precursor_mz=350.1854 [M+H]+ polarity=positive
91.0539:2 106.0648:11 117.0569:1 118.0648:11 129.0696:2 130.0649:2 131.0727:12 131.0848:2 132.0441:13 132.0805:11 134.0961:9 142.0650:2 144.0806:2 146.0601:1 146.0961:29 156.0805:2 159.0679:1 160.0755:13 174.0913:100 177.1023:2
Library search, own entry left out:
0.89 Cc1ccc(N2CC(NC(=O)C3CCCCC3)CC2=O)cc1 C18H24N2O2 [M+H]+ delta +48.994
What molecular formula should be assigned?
C21H23N3O2
For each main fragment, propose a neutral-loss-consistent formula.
174.0913 C11H12NO+; 160.0755 C10H10NO+; 146.0961 C10H12N+; 132.0805 C9H10N+; 132.0441 C8H6NO+; 131.0727 C9H9N+; 118.0648 C8H8N+; 106.0648 C7H8N+
Degrees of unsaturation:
12
Functional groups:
lactam, urea, benzene ring
Putative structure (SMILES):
Cc1ccc(N2CC(NC(=O)N3CCCc4ccccc43)CC2=O)cc1
Instrument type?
Orbitrap ID-X
Collision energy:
60% (normalized)
